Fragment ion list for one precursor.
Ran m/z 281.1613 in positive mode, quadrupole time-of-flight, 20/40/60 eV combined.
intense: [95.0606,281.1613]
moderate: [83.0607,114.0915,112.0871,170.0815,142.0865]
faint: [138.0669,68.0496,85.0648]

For [M+H]+ the neutral molecule weighs 281.1613 - 1.0073 = 280.1540.
There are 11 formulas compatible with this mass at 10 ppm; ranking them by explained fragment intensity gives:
C13H20N4O3 +1.7 ppm, 100%
C11H22F2N4S +2.5 ppm, 95%
C11H17FN8 -7.1 ppm, 91%
Discriminating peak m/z 142.0865: C13H20N4O3 explains as C7H12NO2+; C11H22F2N4S has no candidate.
C13H20N4O3 (+1.7 ppm, RDBE 6) gives the best fit to the product ions.
Breaking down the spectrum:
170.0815 C8H12NO3+, loss of C5H9N3
114.0915 C6H12NO+, loss of C7H9N3O2
112.0871 C5H10N3+, loss of C8H11NO3
95.0606 C5H7N2+, loss of C8H14N2O3
83.0607 C4H7N2+, loss of C9H14N2O3
The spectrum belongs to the C13H20N4O3 compound C1(O)CCCCN(CC(=O)NCc2cncn2C)C1=O.
Similar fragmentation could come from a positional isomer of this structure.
